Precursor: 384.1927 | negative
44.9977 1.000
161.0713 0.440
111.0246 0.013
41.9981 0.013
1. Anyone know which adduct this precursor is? [M+HCOO]-
2. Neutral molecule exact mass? 339.1947
3. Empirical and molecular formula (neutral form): C20H25N3O2
4. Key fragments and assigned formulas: 161.0713 C9H9N2O-
5. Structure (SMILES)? O=C(Nc1ccc2c(c1)C(=O)NCC2)NC1CC2CC1C1CCCC21
6. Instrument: Orbitrap ID-X
7. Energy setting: NCE 60%
